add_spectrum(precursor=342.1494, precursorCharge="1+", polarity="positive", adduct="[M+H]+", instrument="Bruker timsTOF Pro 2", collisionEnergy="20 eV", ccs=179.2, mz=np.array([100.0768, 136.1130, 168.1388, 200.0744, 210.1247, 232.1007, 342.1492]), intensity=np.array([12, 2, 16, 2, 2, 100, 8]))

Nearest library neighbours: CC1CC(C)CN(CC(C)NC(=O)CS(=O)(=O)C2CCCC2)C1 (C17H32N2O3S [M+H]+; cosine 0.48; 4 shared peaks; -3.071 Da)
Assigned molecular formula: C15H23N3O4S
Formula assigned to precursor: C15H24N3O4S+
Propose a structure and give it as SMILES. COC1CC(c2nc(C3CC3)no2)N(S(=O)(=O)CCC2CC2)C1
